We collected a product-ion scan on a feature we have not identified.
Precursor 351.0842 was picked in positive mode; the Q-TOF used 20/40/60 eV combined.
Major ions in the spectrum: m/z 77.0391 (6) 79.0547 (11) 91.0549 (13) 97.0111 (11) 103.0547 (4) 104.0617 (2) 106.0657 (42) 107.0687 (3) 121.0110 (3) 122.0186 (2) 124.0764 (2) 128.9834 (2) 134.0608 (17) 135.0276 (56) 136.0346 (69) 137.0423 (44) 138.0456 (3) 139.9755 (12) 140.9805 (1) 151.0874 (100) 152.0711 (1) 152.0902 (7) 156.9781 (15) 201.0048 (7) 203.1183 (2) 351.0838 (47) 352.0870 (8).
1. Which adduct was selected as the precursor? [M+H]+
2. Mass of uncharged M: 350.0759
3. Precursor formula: C16H19N2O3S2+
4. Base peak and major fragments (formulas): 156.9781 C6H5OS2+; 151.0874 C8H11N2O+; 137.0423 C8H9S+; 136.0346 C8H8S+; 135.0276 C8H7S+; 134.0608 C8H8NO+; 106.0657 C7H8N+; 91.0549 C7H7+
5. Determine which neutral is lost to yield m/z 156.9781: C10H14N2O2
6. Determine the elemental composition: C16H18N2O3S2
7. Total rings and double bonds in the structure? 9
8. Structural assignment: CCc1cccc(C(=O)NC2CC(C)S(=O)(=O)c3sccc32)n1
